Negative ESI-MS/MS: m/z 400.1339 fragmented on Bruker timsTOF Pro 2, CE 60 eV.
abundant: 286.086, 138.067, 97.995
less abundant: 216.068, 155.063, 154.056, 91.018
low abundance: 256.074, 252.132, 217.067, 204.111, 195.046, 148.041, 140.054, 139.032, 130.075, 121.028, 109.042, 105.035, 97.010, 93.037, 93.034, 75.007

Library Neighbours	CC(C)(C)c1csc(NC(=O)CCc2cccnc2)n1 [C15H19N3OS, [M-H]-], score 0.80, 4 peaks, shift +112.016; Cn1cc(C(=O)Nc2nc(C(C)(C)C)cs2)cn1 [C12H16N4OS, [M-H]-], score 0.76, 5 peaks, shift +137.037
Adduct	[M-H]-
Candidate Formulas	C20H23N3O4S (+0.6 ppm), C19H25ClFNO5 (+1.6 ppm), C13H25F5NO5P (+5.3 ppm), C10H24F4N5O5P (-9.8 ppm); 133 CHNOPSFCl formulas within 10 ppm
Formula	C20H23N3O4S
Fragments	216.068 C12H10NO3-; 97.995 C3H2N2S-; 91.018 C6H3O-
Groups	amide, benzene ring, pyrrolidine, thiazole
Smiles	O=C(c1ccc2c(c1)OCO2)N1CCCC1C(=O)Nc1nc(C(C)(C)C)cs1
